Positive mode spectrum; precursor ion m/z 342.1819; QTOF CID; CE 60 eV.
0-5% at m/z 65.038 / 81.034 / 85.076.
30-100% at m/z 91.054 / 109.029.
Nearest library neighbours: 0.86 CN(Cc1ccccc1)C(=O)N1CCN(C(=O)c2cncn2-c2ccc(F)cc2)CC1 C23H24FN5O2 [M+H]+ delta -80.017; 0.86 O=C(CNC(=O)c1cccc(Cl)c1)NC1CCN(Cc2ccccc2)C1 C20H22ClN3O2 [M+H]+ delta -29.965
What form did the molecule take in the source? [M+H]+
Exact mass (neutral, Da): 341.1739
Which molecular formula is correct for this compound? C19H23N3O3
Main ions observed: 109.029 C6H5O2+, 91.054 C7H7+
What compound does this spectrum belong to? N-[2-(4-benzylpiperazin-1-yl)-2-oxoethyl]-3-methylfuran-2-carboxamide
Structure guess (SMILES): Cc1ccoc1C(=O)NCC(=O)N1CCN(Cc2ccccc2)CC1
